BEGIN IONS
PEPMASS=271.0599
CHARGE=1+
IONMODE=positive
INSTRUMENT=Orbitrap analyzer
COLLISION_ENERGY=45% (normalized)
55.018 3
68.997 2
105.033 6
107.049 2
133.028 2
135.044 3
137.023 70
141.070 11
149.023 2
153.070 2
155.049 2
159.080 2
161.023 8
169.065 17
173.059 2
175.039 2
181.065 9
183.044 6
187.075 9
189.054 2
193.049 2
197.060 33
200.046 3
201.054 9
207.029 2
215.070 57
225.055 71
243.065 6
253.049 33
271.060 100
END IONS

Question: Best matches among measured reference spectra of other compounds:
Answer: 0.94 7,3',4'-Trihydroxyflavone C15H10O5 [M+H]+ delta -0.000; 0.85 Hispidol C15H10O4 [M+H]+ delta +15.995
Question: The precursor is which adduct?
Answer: [M+H]+
Question: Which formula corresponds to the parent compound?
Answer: C15H10O5
Question: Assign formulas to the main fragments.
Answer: 253.049 C15H9O4+, 225.055 C14H9O3+, 161.023 C9H5O3+
Question: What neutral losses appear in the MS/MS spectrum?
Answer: H2O (water) to 253.049
Question: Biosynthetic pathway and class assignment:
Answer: Shikimates and Phenylpropanoids > Isoflavonoids > Isoflavones
Question: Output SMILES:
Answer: c1cc(O)c(O)cc1-c1coc2cc(O)ccc2c1=O
Question: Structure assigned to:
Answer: 3',4',7-Trihydroxyisoflavone
Question: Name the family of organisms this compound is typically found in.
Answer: Fabaceae
